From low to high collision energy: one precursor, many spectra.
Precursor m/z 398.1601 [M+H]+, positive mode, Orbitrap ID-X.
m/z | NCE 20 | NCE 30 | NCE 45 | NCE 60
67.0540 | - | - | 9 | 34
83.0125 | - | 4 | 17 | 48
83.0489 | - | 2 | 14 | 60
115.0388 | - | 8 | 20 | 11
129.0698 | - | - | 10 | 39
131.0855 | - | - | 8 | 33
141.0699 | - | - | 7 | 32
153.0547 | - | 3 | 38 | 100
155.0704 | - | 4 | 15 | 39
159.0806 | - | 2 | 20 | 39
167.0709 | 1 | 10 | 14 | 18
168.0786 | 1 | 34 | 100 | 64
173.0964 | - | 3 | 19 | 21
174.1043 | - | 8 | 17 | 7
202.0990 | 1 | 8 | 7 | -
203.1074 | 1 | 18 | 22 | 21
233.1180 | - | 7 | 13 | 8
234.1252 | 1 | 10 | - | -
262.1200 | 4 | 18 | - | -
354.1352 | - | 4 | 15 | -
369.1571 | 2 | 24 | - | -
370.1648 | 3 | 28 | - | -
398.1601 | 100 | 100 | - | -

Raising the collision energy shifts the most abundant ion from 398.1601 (C22H24NO6+) to 153.0547 (C8H9O3+).
FRAGMENTS: 370.1648 C21H24NO5+; 369.1571 C21H23NO5+; 354.1352 C20H20NO5+; 262.1200 C15H18O4+; 234.1252 C14H18O3+; 233.1180 C14H17O3+; 203.1074 C13H15O2+; 174.1043 C12H14O+
FORMULA: C22H23NO6
CLASS: Nitrobenzenes
SMILES: COc1oc(C2CC(=CC(C)=Cc3ccc([N+](=O)[O-])cc3)CO2)c(C)c(=O)c1C
NAME: Aureothin
REPORTED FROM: Streptomyces thioluteus, Streptomyces orinoci
